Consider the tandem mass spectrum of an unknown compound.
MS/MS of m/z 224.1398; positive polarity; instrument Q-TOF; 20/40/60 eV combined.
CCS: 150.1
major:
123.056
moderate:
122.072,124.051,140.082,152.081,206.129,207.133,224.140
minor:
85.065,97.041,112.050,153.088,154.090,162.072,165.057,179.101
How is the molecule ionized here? [M+H-CH3OH]+. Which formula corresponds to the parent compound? C12H21N3O3. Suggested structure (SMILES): O(C)CC(C)(CCO)NC(=O)c1n[nH]c(C)c1C. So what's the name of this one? N-(4-hydroxy-1-methoxy-2-methylbutan-2-yl)-4,5-dimethyl-1H-pyrazole-3-carboxamide.
